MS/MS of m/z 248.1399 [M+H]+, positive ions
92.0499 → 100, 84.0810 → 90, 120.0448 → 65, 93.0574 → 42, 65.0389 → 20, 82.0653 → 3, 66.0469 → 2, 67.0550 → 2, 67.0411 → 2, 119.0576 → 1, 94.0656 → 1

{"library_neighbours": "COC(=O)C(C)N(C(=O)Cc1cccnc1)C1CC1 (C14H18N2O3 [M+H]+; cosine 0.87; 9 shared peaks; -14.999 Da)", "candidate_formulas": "C13H17N3O2 (+2.2 ppm), C10H18FN3O3 (-2.4 ppm), C11H22NO3P (-4.5 ppm), C12H22ClNO2 (-5.2 ppm); 6 CHNOPSFCl formulas within 10 ppm", "formula": "C13H17N3O2", "precursor_ion": "C13H18N3O2+", "fragments": "120.0448 C7H6NO+; 93.0574 C6H7N+; 92.0499 C6H6N+; 84.0810 C5H10N+; 65.0389 C5H5+", "smiles": "C1CCNC(=O)C(NC(=O)Cc2cccnc2)C1", "instrument": "Bruker timsTOF Pro 2", "collision_energy": "60 eV", "ccs": "161.6"}
